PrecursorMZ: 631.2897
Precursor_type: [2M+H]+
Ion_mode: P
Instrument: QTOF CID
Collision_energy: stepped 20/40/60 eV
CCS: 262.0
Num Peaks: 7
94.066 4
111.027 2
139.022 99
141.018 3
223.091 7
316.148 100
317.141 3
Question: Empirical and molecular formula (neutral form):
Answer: C17H21N3OS
Question: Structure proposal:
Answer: Cc1cc(C(=O)N2CCN(Cc3cccnc3)CC2)c(C)s1
